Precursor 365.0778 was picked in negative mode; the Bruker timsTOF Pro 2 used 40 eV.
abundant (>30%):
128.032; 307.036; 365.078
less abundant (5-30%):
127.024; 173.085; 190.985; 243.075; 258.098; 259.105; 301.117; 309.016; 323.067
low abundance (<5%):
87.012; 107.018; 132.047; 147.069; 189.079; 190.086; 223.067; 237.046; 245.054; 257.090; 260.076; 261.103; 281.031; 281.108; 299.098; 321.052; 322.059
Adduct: [M-H]-
Neutral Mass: 366.0850
Precursor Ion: C17H15F2N2O3S-
Fragments: 323.067 C15H13F2N2O2S-; 309.016 C13H7F2N2O3S-; 307.036 C14H9F2N2O2S-; 173.085 C11H11NO-; 128.032 C6H4F2N-
Neutral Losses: C2H2O (ketene) to 323.067
Formula: C17H16F2N2O3S
Rdbe: 10
Groups: amide; aniline nitrogen; sulfonamide; benzene ring; aryl fluoride
Smiles: CC(=O)N1c2ccc(S(=O)(=O)Nc3ccc(F)c(F)c3)cc2CC1C
